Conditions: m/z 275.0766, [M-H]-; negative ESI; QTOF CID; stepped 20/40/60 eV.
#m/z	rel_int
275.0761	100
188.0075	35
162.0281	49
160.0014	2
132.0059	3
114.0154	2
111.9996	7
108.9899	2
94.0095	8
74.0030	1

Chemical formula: C10H11F3N4O2. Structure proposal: FC(F)(F)c1ccc(NC(=O)N2CCOCC2)nn1.
